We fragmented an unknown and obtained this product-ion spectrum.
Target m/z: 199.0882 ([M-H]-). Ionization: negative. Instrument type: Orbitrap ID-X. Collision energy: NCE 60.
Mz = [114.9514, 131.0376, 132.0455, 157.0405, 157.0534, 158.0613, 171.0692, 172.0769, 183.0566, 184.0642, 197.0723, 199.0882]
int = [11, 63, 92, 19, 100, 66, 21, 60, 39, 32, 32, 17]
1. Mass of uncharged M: 200.0950
2. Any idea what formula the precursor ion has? C12H11N2O-
3. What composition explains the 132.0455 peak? C8H6NO-
4. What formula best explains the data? C12H12N2O
5. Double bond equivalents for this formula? 8
6. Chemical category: Alkaloids and derivatives / Harmala alkaloids
7. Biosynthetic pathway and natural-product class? Alkaloids / Tryptophan alkaloids
8. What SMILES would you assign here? CC1=NCCc2c1[nH]c1cc(O)ccc21
9. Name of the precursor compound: harmalol
